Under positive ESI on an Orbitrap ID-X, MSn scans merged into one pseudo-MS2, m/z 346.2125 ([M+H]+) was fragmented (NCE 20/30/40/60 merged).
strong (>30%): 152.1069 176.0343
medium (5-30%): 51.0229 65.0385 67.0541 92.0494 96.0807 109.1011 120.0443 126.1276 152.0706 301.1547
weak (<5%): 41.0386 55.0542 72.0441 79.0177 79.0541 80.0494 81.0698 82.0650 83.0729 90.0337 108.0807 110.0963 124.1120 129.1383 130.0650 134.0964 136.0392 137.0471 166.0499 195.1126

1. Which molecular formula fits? C19H27N3O3
2. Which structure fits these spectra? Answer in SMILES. COc1ccc(C(=O)N(C)C)cc1NC(=O)N1CCCC1C1CCC1
